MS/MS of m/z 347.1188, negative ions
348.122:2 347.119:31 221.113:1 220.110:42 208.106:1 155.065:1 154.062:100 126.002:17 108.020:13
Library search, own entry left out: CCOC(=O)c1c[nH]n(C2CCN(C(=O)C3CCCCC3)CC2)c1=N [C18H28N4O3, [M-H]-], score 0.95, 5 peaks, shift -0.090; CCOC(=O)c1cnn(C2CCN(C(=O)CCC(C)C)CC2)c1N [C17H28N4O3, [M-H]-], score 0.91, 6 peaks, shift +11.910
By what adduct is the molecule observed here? [M-H]-
What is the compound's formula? C16H20N4O3S
Major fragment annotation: 220.110 C11H14N3O2-; 154.062 C6H8N3O2-; 126.002 C5H4NOS-; 108.020 C4H2N3O-
Which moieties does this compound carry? ester; amide; piperidine; thiophene; pyrazole
Annotation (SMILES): CCOC(=O)c1c[nH]n(C2CCN(C(=O)c3cccs3)CC2)c1=N
MS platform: Bruker timsTOF Pro 2
Energy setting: 20 eV
Collision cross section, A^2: 190.0
